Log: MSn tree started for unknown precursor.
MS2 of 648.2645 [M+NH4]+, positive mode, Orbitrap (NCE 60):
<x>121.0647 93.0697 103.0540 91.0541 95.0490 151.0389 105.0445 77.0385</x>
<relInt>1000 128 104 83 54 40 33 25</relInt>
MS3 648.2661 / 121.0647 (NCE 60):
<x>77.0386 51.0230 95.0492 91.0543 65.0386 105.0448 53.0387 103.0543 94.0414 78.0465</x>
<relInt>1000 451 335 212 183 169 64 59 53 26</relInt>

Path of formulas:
C32H42NO13+, minus C24H33NO12 gives C8H9O+
FORMULA: C32H38O13
NP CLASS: Terpenoids; Monoterpenoids
SMILES: c1cc(O)ccc1CCOC(=O)CC1C(C(=O)OCCc2ccc(O)cc2)=COC(OC2OC(CO)C(O)C(O)C2O)C1=CC
